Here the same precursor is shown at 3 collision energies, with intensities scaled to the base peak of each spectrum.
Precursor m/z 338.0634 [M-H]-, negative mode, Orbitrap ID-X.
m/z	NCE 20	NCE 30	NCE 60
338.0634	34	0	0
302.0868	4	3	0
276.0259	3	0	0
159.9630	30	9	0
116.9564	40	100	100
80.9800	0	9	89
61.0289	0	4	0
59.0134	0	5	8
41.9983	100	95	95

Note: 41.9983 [CNO-] is the top peak at low CE, replaced by 116.9564 [C4H2ClS-] once the energy is high.
fragments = 159.9630 C5H3ClNOS-; 116.9564 C4H2ClS-; 80.9800 C4HS-; 41.9983 CNO-
formula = C16H18ClNO3S
smiles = Cc1ccc(C(CNC(=O)c2ccc(Cl)s2)OCCO)cc1
